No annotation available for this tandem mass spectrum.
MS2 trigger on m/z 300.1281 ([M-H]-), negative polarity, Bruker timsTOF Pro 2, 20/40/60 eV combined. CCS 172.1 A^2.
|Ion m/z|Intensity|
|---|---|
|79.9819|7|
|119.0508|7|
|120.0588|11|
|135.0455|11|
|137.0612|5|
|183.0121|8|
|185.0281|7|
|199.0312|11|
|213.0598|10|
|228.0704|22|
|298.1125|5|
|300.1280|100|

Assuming [M-H]-, what neutral mass results? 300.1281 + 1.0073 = 301.1354 Da.
27 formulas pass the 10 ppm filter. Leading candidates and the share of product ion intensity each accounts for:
C13H21FN3O2P -0.5 ppm, 54%
C12H17F2N5O2 +1.1 ppm, 65%
C14H23NO4S +2.0 ppm, 83%
C12H25F2NOS2 +2.7 ppm, 61%
C14H23NO4S accounts for the largest share of fragment intensity and is selected (+2.0 ppm, RDBE 4).
Assign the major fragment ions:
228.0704 C10H14NO3S-, loss of C4H8O
213.0598 C10H13O3S-, loss of C4H9NO
199.0312 C8H9NO3S-, loss of C6H13O
185.0281 C8H9O3S-, loss of C6H13NO
183.0121 C8H7O3S-, loss of C6H15NO
120.0588 C8H8O-, loss of C6H14NO3S
119.0508 C8H7O-, loss of C6H15NO3S
79.9819 H2NO2S-, loss of C14H20O2
Final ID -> c1c(C)c(OCC)cc(S(=O)(=O)NC(CC)CO)c1C | C14H23NO4S
